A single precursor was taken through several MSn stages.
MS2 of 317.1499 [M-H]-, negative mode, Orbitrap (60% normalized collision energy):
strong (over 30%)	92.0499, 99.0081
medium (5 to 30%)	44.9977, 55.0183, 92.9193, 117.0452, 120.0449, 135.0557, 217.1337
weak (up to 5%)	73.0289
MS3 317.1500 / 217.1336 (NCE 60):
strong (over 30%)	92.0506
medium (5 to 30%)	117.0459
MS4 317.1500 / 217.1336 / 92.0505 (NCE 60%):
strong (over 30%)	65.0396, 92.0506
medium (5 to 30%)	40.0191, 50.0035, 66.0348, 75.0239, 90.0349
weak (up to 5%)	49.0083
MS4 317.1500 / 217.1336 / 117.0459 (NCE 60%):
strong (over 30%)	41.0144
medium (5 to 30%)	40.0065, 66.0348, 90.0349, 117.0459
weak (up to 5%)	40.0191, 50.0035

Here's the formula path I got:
C17H21N2O4-, minus C4H4O3 gives C13H17N2O-, minus C7H11NO gives C6H6N-
C17H21N2O4-, minus C4H4O3 gives C13H17N2O-, minus C6H12O gives C7H5N2-
- Neutral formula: C17H22N2O4
- Enter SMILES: O=C(O)CCC(=O)Nc1ccccc1C(=O)N1CCCCCC1
- Name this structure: 4-[2-(1-azepanylcarbonyl)anilino]-4-oxobutanoic acid
